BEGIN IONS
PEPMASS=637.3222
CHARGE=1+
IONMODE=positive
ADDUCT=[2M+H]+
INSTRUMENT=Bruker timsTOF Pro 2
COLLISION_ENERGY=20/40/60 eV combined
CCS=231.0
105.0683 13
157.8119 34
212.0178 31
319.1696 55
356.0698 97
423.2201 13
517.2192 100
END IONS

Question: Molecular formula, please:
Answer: C17H22N2O4
Question: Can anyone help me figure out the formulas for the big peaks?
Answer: 105.0683 C8H9+
Question: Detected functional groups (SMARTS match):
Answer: ester; amide; aniline nitrogen; benzene ring
Question: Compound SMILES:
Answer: CCOC(=O)c1ccc2c(c1)N(CC(=O)NCC1CC1)CCO2
